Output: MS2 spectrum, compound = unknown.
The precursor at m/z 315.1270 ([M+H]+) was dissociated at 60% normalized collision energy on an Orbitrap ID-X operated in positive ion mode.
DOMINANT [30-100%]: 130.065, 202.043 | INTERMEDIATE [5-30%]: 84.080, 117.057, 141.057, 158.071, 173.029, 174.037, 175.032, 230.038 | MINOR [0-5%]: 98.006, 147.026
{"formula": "C16H18N4OS", "smiles": "O=C(CSc1ccc(-c2ccccn2)nn1)N1CCCCC1"}
